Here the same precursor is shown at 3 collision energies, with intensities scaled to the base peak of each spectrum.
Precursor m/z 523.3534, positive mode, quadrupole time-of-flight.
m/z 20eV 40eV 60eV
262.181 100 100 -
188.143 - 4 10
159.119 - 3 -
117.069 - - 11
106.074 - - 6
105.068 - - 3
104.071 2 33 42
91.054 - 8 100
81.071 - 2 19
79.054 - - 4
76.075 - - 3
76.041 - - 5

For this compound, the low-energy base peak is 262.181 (C16H24NO2+) and the high-energy base peak is 91.054 (C7H7+).
Ion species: [2M+H]+. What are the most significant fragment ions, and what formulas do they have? 262.181 C16H24NO2+, 188.143 C13H18N+, 117.069 C9H9+, 104.071 C4H10NO2+, 91.054 C7H7+, 81.071 C6H9+. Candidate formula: C16H23NO2. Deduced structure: CCOCC(=O)NC1CCC(Cc2ccccc2)C1.
